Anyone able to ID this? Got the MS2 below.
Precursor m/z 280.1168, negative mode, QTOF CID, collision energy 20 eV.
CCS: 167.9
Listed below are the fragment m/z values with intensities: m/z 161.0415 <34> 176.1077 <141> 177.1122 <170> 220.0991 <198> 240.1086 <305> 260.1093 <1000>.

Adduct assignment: [M-H]-
Which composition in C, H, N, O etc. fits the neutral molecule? C12H18F3NO3
Assigned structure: CC(C(=O)N1CCCC(CCC(=O)O)C1)C(F)(F)F
